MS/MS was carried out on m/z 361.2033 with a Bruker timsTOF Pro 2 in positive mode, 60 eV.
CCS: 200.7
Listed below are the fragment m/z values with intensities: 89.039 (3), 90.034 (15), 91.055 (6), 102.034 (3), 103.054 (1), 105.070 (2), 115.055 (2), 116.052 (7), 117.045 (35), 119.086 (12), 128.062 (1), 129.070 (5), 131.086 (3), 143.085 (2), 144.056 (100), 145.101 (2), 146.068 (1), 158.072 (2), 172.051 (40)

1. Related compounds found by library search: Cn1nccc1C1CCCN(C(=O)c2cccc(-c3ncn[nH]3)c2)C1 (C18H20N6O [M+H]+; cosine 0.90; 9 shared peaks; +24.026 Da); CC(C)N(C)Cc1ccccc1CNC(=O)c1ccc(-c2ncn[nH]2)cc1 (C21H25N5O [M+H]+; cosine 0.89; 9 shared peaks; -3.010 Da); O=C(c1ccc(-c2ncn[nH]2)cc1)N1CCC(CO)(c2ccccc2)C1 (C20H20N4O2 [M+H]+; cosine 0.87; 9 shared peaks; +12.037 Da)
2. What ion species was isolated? [M+H]+
3. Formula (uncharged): C22H24N4O
4. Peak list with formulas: 172.051 C9H6N3O+, 144.056 C8H6N3+, 129.070 C10H9+, 119.086 C9H11+, 116.052 C8H6N+, 102.034 C7H4N+, 91.055 C7H7+, 90.034 C6H4N+
5. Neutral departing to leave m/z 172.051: C13H19N
6. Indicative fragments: 91.055 = benzyl/tropylium
7. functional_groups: amide; benzene ring; piperidine
8. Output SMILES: CCc1ccc(C2CCN(C(=O)c3ccc(-c4ncn[nH]4)cc3)CC2)cc1
